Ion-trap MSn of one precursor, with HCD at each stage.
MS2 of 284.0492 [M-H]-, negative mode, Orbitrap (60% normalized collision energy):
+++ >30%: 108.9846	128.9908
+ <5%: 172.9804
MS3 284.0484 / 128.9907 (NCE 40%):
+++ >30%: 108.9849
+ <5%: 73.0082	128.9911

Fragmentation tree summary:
C13H12ClFNO3-, minus C7H9NO3 gives C6H3ClF-
formula	C13H13ClFNO3
smiles	CC1(C(=O)O)CCN(C(=O)c2ccc(Cl)cc2F)C1
